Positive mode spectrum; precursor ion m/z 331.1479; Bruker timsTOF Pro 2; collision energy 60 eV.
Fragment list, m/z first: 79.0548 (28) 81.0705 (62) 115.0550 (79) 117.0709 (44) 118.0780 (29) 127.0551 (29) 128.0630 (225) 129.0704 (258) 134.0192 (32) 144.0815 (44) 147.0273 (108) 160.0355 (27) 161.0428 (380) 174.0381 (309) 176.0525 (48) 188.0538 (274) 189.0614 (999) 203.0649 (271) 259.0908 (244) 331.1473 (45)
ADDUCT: [M+H]+
PRECURSOR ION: C18H23N2O2S+
FRAGMENTS: 259.0908 C14H15N2OS+; 203.0649 C11H11N2S+; 189.0614 C11H11NS+; 188.0538 C11H10NS+; 176.0525 C10H10NS+; 174.0381 C10H8NS+; 144.0815 C10H10N+; 81.0705 C6H9+
FORMULA: C18H22N2O2S
RDBE: 9
GROUPS: amide, alcohol, benzene ring, thiazole
SMILES: Cc1ncsc1-c1ccc(CNC(=O)C2CCC(O)CC2)cc1
